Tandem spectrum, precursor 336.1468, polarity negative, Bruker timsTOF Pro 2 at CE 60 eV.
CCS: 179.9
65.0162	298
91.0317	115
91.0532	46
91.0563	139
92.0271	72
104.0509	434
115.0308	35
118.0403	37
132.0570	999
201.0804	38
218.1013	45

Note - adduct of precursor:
[M-H]-
Monoisotopic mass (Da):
337.1539
Formulas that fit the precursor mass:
C9H21FN9O2P (+0.3 ppm), C18H19N5O2 (+0.6 ppm), C12H25Cl2N7 (-2.3 ppm), C8H22F3N7O2S (+9.8 ppm); 37 CHNOPSFCl formulas within 10 ppm
Chemical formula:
C18H19N5O2
Fragment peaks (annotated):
132.0570 C7H6N3-; 118.0403 C6H4N3-; 115.0308 C7H3N2-; 104.0509 C7H6N-; 91.0563 C7H7-; 65.0162 C3HN2-
Groups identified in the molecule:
amide, benzene ring, pyrazole, pyrimidine
Identify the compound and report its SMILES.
Cc1ccn2ncc(C(=O)NCCNC(=O)Cc3ccccc3)c2n1
